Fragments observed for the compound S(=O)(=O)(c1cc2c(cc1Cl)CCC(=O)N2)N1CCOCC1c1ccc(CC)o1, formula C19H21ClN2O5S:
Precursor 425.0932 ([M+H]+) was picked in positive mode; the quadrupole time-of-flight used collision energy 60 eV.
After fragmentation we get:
5 to 30% | 84.045,109.065,122.061,199.993
over 30% | 152.027,180.022,117.058,138.011
